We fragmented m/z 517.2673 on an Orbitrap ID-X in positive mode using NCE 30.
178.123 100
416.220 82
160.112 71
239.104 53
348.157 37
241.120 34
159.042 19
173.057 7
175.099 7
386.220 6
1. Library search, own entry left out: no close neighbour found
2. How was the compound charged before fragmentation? [M+H]+
3. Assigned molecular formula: C29H35F3N2O3
4. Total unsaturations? 12
5. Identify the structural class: Benzenoids > Benzene and substituted derivatives > Trifluoromethylbenzenes
6. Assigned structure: CCc1cc(C(C)=NOCc2ccc(C3CCCCC3)c(C(F)(F)F)c2)ccc1CN1CC(C(=O)O)C1
7. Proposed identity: Siponimod
